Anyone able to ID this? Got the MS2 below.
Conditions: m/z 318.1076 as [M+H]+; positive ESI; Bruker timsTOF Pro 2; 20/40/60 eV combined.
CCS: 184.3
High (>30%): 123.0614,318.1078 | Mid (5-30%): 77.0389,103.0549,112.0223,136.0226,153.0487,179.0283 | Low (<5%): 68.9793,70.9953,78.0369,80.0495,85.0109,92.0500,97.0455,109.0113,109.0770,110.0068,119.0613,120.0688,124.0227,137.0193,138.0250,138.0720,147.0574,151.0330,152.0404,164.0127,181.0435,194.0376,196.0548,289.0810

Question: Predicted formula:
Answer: C16H16FN3OS
Question: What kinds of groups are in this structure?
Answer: amide, benzene ring, thiophene, pyrazole, aryl fluoride
Question: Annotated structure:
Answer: Cc1ccc(CNC(=O)c2cc3c(C)nn(C)c3s2)cc1F
